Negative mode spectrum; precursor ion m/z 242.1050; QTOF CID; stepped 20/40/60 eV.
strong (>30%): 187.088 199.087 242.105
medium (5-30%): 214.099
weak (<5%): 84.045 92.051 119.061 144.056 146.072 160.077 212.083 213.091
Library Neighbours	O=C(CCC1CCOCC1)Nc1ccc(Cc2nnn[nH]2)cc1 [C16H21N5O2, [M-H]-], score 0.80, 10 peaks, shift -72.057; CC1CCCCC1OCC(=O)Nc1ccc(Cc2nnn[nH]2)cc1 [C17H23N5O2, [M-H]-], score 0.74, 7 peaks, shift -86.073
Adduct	[M-H]-
Formula	C12H13N5O
Smiles	C1CC1C(=O)Nc1ccc(Cc2nnn[nH]2)cc1
Name	N-{4-[(1H-1,2,3,4-tetrazol-5-yl)methyl]phenyl}cyclopropanecarboxamide
